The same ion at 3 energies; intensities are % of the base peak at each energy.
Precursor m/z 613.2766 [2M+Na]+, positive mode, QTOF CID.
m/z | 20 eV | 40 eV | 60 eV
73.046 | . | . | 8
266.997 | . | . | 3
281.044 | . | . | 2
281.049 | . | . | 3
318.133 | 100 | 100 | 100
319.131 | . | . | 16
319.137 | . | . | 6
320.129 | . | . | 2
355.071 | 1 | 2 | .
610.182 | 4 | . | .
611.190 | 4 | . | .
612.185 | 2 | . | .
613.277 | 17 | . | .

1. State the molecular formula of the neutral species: C16H17N5O
2. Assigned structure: O=c1[nH]nc2ccc(N3CCC(c4ccccc4)CC3)nn12
